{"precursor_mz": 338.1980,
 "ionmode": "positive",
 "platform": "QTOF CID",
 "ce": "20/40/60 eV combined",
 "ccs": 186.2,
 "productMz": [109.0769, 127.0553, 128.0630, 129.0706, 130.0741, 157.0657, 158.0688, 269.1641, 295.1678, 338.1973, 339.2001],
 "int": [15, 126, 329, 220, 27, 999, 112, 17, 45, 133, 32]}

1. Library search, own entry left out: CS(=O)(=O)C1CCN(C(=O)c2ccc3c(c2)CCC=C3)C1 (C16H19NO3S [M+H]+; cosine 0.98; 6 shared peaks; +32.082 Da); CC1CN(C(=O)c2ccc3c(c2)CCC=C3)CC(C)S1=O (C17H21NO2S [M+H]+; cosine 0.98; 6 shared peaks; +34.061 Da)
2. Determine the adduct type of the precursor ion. [M+H]+
3. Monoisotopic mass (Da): 337.1903
4. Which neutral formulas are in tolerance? C16H32FNOS2 (-0.6 ppm), C19H23N5O (+1.4 ppm), C16H29F2NO2S (+6.0 ppm); 24 CHNOPSFCl formulas within 10 ppm
5. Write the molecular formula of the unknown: C19H23N5O
6. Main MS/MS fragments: 157.0657 C11H9O+, 129.0706 C10H9+, 128.0630 C10H8+, 127.0553 C10H7+
7. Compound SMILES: CN(C)C1CN(C(=O)c2ccc3c(c2)CCC=C3)CC1n1ccnn1
